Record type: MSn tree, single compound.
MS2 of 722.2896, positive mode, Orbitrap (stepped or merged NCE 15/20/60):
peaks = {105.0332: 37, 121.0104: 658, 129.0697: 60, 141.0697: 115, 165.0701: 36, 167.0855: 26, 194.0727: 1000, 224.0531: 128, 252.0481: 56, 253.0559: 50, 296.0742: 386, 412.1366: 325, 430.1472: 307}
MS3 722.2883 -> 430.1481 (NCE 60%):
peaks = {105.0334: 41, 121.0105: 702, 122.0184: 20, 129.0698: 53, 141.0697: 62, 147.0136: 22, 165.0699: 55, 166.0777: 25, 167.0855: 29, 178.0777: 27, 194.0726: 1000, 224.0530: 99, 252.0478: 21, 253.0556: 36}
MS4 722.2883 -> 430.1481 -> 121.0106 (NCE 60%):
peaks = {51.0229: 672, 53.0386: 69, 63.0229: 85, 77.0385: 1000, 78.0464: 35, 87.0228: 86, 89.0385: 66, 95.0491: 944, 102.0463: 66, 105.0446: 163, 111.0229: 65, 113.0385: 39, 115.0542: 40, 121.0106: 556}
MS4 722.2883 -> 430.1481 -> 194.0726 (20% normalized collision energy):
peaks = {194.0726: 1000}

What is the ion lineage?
C41H44N3O7S+ -(C15H20N2O4)-> C26H24NO3S+ -(C12H14NO2S)-> C14H10O+
ADDUCT: [M+H]+
FORMULA: C41H43N3O7S
CLASS: Oxazoles
SMILES: c1ccc(-c2nc(SCC3CC(c4ccc(CO)cc4)OC(c4ccc(NC(=O)CCCCCCC(=O)NO)cc4)O3)oc2-c2ccccc2)cc1
NAME: Tubacin
